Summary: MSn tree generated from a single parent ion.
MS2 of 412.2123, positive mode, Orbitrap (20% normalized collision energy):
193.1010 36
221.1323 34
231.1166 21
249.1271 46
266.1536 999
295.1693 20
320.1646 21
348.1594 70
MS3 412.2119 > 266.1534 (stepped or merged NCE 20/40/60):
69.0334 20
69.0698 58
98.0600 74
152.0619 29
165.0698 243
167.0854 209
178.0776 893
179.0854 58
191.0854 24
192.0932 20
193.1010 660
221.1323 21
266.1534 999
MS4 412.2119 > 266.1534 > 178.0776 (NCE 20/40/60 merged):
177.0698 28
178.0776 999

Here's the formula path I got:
C24H30NO5+ -(C6H10O4)-> C18H20NO+ -(C4H10NO)-> C14H10+
ADDUCT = [M+H]+
FORMULA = C24H29NO5
CLASS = Biphenyls and derivatives
SMILES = c1cc(CC(CC(C)C(=O)OCC)NC(=O)CCC(=O)O)ccc1-c1ccccc1
NAME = Sacubitril
